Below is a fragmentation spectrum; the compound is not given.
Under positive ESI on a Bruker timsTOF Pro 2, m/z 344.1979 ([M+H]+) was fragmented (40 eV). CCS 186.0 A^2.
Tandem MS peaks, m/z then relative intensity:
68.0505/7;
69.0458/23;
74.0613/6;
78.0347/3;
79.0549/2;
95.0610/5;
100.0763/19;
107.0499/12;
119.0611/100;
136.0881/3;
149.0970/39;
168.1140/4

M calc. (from [M+H]+): 344.1979 - 1.0073 = 343.1906 Da
Only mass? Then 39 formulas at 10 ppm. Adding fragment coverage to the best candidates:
C16H26FN3O4 -0.3 ppm, 100%
C12H25N9OS +1.0 ppm, 100%
C19H25N3O3 +3.0 ppm, 100%
Candidate C19H25N3O3 preferred (+3.0 ppm, RDBE 9); candidates such as C16H26FN3O4 achieve the same coverage only with more heteroatom kinds.
Which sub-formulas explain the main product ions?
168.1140 C8H14N3O+, loss of C11H12O2
149.0970 C10H13O+, loss of C9H13N3O2
119.0611 C7H7N2+, loss of C12H19NO3
107.0499 C7H7O+, loss of C12H19N3O2
100.0763 C5H10NO+, loss of C14H16N2O2
95.0610 C5H7N2+, loss of C14H19NO3
74.0613 C3H8NO+, loss of C16H18N2O2
69.0458 C3H5N2+, loss of C16H21NO3
68.0505 C4H6N+, loss of C15H20N2O3
Matched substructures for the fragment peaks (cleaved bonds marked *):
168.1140 *N1CC(OC)CC1c1ncc[nH]1
149.0970 *Cc1cccc(OCCC)c1
100.0763 *C1CC(OC)CN1*
95.0610 *CC(*)c1ncc[nH]1
Formula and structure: C19H25N3O3; CCCOc1cccc(CC(=O)N2CC(OC)CC2c2ncc[nH]2)c1
Isomeric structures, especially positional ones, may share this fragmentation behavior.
